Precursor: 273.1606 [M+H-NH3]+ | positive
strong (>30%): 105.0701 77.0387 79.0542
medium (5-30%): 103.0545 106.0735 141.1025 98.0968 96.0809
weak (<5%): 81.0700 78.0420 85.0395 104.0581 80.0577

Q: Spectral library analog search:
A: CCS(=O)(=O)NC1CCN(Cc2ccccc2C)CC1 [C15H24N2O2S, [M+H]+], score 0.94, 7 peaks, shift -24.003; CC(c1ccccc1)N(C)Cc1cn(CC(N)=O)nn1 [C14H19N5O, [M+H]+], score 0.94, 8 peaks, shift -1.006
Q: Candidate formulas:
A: C9H23N9S (+0.6 ppm), C16H23N3O2 (+2.9 ppm), C11H21F2N7 (-9.6 ppm); 10 CHNOPSFCl formulas within 10 ppm
Q: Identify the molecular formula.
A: C16H23N3O2
Q: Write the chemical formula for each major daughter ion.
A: 105.0701 C8H9+; 79.0542 C6H7+; 77.0387 C6H5+
Q: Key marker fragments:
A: 77.0387 = phenyl
Q: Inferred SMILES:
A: Cc1cccc(CC(=O)N2CCCCC2CNC(N)=O)c1
Q: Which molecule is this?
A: ({1-[2-(3-methylphenyl)acetyl]piperidin-2-yl}methyl)urea
Q: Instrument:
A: Bruker timsTOF Pro 2
Q: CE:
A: 60 eV
Q: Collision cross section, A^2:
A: 161.5
